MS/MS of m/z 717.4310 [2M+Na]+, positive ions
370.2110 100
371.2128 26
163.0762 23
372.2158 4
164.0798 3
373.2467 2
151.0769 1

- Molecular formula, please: C19H29N3O3
- Peak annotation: 370.2110 C19H29N3NaO3+; 163.0762 C10H11O2+
- What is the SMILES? O=C(CCc1nnc(C2CCCC2)o1)N1CCC2(O)CCCCC2C1
- Which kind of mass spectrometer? Bruker timsTOF Pro 2
- Energy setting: 60 eV
- Collision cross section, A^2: 271.6
